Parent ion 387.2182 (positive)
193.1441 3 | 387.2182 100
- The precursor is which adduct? [M+H]+
- what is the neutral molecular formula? C24H26N4O
- Determine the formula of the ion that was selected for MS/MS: C24H27N4O+
- What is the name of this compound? 3-cyclopentyl-7-[2-(naphthalen-2-yl)cyclopropanecarbonyl]-5H,6H,7H,8H-[1,2,4]triazolo[4,3-a]pyrazine
- SMILES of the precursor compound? O=C(C1CC1c1ccc2ccccc2c1)N1CCn2c(nnc2C2CCCC2)C1
- Instrument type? Orbitrap ID-X
- Energy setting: 20% (normalized)
